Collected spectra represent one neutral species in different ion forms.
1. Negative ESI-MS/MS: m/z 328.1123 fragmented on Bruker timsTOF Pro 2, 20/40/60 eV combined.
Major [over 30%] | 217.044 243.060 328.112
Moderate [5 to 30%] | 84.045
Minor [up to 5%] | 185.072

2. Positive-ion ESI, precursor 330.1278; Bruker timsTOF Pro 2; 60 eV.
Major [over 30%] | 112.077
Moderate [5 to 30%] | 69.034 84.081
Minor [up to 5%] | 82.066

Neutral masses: 329.1196 from 328.1123 as [M-H]-; 329.1205 from 330.1278 as [M+H]+.
1. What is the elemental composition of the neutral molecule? C17H19N3O2S
2. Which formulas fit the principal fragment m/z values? from the [M+H]+ precursor, 112.077 C6H10NO+; 84.081 C5H10N+; 69.034 C4H5O+
3. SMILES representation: Cc1c(-c2ccccc2)[nH]c(SCCN2CCCC2=O)nc1=O
4. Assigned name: 5-methyl-2-{[2-(2-oxopyrrolidin-1-yl)ethyl]sulfanyl}-6-phenyl-1,4-dihydropyrimidin-4-one
